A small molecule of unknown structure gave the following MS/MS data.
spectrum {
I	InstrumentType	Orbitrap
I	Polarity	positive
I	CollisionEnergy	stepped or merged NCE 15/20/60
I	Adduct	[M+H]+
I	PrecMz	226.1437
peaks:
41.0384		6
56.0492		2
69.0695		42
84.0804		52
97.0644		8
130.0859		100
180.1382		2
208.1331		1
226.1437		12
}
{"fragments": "130.0859 C6H12NO2+; 84.0804 C5H10N+; 69.0695 C5H9+", "formula": "C12H19NO3", "groups": "carboxylic acid, amide, piperidine", "smiles": "O=C(O)C1CCCCN1C(=O)C1CCCC1"}
